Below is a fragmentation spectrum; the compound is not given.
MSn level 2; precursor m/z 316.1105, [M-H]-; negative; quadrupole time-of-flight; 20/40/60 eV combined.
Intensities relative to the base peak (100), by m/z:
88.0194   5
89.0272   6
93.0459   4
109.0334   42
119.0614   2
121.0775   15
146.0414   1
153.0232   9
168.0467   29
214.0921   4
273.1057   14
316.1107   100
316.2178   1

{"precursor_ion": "C16H15FN3O3-", "formula": "C16H16FN3O3", "rdbe": "10", "smiles": "COC(=O)c1ccc(NC(=O)c2[nH]nc3c2CCCC3)cc1F"}
